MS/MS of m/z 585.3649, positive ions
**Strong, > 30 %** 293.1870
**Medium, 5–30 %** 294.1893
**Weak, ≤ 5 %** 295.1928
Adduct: [2M+H]+
Formula: C16H24N2O3
Fragments: 293.1870 C16H25N2O3+
Instrument: Bruker timsTOF Pro 2
Collision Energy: 20 eV
Ccs: 237.3
